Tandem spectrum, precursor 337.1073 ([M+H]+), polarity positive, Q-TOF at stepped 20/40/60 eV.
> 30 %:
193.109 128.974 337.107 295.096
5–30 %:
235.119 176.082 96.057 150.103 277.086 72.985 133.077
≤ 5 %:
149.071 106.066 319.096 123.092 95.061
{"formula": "C15H17ClN4O3", "smiles": "CC(=O)Nc1c[nH]nc1C1CCCN(C(=O)c2ccc(Cl)o2)C1"}
